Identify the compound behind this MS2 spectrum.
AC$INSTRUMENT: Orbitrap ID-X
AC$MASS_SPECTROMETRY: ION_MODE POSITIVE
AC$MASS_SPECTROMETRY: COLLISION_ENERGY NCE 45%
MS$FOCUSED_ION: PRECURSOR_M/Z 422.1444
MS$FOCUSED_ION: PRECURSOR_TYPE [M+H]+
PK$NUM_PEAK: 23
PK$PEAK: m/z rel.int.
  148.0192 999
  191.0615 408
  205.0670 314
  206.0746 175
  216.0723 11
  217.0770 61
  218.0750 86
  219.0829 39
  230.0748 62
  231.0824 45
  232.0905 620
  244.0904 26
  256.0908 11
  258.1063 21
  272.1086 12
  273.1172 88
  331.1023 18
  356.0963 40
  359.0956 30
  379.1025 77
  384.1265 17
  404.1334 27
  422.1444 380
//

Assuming [M+H]+, what neutral mass results? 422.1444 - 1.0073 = 421.1371 Da.
Mass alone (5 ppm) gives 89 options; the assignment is C22H20FN5OS, error -0.3 ppm, RDBE 15.
Working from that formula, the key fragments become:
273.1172 C14H17N4S+, loss of C8H4FNO
232.0905 C12H14N3S+, loss of C10H7FN2O
206.0746 C10H12N3S+, loss of C12H9FN2O
191.0615 C10H8FN2O+, loss of C12H13N3S
148.0192 C8H3FNO+, loss of C14H18N4S
Putative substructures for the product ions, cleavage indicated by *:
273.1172 *N1CCN(c2ccc(-c3nc(CC)cs3)cn2)CC1
206.0746 *N(*)c1ccc(-c2nc(CC)cs2)cn1
148.0192 *C(=O)c1ccc(C#N)cc1F
Top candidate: 4-({4-[5-(4-ETHYL-1,3-THIAZOL-2-YL)-2-PYRIDYL]PIPERAZINO}CARBONYL)-3-FLUOROBENZONITRILE, C22H20FN5OS, SMILES CCc1csc(-c2ccc(N3CCN(C(=O)c4ccc(C#N)cc4F)CC3)nc2)n1
